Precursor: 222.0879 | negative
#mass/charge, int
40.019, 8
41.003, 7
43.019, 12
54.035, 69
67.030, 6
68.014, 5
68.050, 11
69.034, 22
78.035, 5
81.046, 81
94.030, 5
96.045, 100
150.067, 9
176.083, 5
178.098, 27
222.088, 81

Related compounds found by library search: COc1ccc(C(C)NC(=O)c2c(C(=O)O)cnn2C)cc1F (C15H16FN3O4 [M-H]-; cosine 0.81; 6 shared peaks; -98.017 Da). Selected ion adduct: [M-H]-. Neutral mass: 223.0957. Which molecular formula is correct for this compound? C10H13N3O3. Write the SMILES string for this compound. Cn1nccc1C(=O)N1CCCC1C(=O)O. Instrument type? Orbitrap ID-X, MSn scans merged into one pseudo-MS2. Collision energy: merged NCE 20/30/40/60.
